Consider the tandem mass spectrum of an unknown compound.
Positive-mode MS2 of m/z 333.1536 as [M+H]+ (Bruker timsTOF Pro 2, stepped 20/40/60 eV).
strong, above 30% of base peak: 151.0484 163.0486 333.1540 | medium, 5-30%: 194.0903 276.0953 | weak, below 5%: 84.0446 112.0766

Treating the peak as [M+H]+ leaves a neutral of 333.1536 - 1.0073 = 332.1463 Da.
formula_candidates=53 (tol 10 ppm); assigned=C14H19F3N4O2; error=+0.9 ppm; rdbe=6
Annotated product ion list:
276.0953 C11H13F3N3O2+, loss of C3H7N
194.0903 C7H11F3N3+, loss of C7H9NO2
163.0486 C6H6F3N2+, loss of C8H14N2O2
151.0484 C5H6F3N2+, loss of C9H14N2O2
84.0446 C4H6NO+, loss of C10H14F3N3O
Everything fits CCN1CC(C(=O)N(C)Cc2nccn2CC(F)(F)F)CC1=O, a C14H19F3N4O2 molecule.
